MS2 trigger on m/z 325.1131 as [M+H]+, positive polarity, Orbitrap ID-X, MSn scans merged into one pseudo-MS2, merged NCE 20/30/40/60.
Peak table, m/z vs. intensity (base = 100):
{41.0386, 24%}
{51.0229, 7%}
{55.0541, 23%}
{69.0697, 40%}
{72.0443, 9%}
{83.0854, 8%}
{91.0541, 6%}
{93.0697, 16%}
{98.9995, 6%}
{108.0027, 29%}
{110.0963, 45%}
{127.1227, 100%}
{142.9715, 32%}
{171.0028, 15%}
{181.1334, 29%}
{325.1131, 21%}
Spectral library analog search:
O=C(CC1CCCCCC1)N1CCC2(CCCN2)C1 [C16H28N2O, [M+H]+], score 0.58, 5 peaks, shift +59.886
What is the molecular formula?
C16H21ClN2OS
Structure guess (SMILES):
O=C(CCSc1ccc(Cl)cc1)NN=C1CCCCCC1
